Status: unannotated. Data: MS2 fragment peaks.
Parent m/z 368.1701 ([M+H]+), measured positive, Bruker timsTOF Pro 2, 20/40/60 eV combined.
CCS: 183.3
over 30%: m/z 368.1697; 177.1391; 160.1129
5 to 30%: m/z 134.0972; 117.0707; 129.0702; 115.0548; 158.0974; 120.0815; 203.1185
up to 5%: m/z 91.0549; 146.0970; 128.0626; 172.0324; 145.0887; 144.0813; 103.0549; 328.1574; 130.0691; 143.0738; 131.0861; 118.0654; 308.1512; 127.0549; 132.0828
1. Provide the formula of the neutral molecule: C17H20F3N5O
2. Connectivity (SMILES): CN1CCC(NC(=O)Nc2cn(C)nc2C(F)(F)F)C1c1ccccc1
